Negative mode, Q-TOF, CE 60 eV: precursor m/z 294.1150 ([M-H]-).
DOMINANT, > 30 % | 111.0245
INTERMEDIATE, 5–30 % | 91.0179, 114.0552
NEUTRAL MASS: 295.1220
FRAGMENTS: 114.0552 C5H8NO2-, 91.0179 C6H3O-
FORMULA: C15H18FNO4
RDBE: 7
SMILES: O=C(O)C1CCCN1C(=O)CCCOc1ccccc1F
